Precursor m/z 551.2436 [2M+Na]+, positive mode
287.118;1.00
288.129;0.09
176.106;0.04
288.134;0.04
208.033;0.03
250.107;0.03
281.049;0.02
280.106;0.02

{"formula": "C14H17FN2O2", "fragments": "176.106 C11H14NO+", "smiles": "Cc1cc(NC(=O)C2CCN(C)C(=O)C2)ccc1F", "instrument": "Bruker timsTOF Pro 2", "collision_energy": "40 eV", "ccs": "224.8"}
